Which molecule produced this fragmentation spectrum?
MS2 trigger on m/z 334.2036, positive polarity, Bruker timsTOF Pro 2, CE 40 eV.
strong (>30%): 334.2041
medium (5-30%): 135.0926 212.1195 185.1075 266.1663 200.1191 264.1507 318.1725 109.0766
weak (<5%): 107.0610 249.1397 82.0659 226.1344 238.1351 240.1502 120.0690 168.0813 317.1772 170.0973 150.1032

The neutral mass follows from [M+H]+ as 334.2036 - 1.0073 = 333.1963 Da.
A 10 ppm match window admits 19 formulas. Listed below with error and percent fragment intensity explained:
C17H24FN5O -0.5 ppm, 76%
C20H23N5 +2.9 ppm, 100%
C17H27N5S -7.2 ppm, 76%
Top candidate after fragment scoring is C20H23N5 at +2.9 ppm with RDBE 12.
Peak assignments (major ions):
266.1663 C17H20N3+, loss of C3H4N2
212.1195 C13H14N3+, loss of C7H10N2
200.1191 C12H14N3+, loss of C8H10N2
185.1075 C12H13N2+, loss of C8H11N3
135.0926 C8H11N2+, loss of C12H13N3
Here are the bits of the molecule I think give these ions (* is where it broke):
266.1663 *C1CCN(c2cc(CC)c(-c3ccccc3)nn2)CC1
200.1191 *N(*)c1cc(CC)c(-c2ccccc2)nn1
185.1075 *c1cc(CC)c(-c2ccccc2)nn1
135.0926 *CCC(CC*)c1ncc[nH]1
Here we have 4-ethyl-6-[4-(1H-imidazol-2-yl)piperidin-1-yl]-3-phenylpyridazine, C20H23N5, whose SMILES is C1CC(c2ncc[nH]2)CCN1c1cc(CC)c(-c2ccccc2)nn1.
